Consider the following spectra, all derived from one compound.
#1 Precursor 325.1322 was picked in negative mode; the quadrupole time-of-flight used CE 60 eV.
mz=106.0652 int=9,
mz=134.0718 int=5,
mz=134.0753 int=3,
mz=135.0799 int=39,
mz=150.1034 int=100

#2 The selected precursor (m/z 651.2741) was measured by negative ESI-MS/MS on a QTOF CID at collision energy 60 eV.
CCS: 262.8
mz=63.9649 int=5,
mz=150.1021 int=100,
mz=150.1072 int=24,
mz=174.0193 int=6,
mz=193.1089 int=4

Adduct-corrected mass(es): 326.1395 from 325.1322 as [M-H]-, 326.1407 from 651.2741 as [2M-H]-.
Formula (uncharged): C14H22N4O3S
Which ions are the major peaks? from the [2M-H]- precursor, 150.1021 C8H12N3-
Annotated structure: c1cc(C(C)(C)C)nnc1NC(=O)NC1(C)CCS(=O)(=O)C1
Putative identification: 1-(6-tert-butylpyridazin-3-yl)-3-(3-methyl-1,1-dioxo-1lambda6-thiolan-3-yl)urea
